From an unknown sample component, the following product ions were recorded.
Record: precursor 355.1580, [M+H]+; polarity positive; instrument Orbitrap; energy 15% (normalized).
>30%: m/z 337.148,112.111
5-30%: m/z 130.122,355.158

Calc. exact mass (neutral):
354.1510
Precursor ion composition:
C18H25ClFN2O2+
Molecular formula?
C18H24ClFN2O2
What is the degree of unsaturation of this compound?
7
What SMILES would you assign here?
CN(CC1(O)CCCC1)C(=O)NC1CC(c2ccc(F)c(Cl)c2)C1
